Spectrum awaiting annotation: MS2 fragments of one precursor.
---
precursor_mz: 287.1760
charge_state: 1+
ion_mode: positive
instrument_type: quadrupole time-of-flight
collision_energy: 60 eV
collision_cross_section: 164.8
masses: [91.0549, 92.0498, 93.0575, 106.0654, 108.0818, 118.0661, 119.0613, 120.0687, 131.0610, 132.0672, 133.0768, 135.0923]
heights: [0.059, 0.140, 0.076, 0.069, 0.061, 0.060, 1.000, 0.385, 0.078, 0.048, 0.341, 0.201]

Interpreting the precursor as [M+H]+ gives M = 287.1760 - 1.0073, i.e. 286.1687 Da.
Accurate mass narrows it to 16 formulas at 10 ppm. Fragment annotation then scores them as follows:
C10H22N8S -0.3 ppm, 95%
C17H22N2O2 +2.1 ppm, 98%
C15H27O3P -3.7 ppm, 56%
C10H19FN8O +7.5 ppm, 97%
Taking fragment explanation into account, C17H22N2O2 ranks highest (+2.1 ppm; RDBE 8).
Given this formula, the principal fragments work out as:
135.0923 C8H11N2+, loss of C9H12O2
133.0768 C8H9N2+, loss of C9H14O2
131.0610 C8H7N2+, loss of C9H16O2
120.0687 C7H8N2+, loss of C10H15O2
119.0613 C7H7N2+, loss of C10H16O2
93.0575 C6H7N+, loss of C11H16NO2
92.0498 C6H6N+, loss of C11H17NO2
With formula C17H22N2O2, the structure that explains the spectrum is CC1CN(C(=O)CCC2CC2)c2ccccc2N(C)C1=O.
